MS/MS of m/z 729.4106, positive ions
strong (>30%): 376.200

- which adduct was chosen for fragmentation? [2M+Na]+
- What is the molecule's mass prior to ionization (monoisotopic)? 353.2103
- What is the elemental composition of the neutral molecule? C21H27N3O2
- Precursor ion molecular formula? C42H54N6NaO4+
- Which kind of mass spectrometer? Bruker timsTOF Pro 2
- Collision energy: 20 eV
- CCS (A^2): 272.4
